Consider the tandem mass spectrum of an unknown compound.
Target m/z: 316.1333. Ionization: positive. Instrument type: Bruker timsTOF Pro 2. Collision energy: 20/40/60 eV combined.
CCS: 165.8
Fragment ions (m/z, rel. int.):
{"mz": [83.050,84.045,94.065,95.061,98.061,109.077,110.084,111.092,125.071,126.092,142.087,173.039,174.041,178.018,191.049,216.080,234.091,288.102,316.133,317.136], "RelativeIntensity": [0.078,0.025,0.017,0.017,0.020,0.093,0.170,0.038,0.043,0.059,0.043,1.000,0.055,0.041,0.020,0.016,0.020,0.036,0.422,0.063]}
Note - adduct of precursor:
[M+H]+
Formula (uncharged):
C13H21N3O4S
SMILES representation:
Cc1nn(C)c(C)c1S(=O)(=O)N1CCOCC12CCOC2
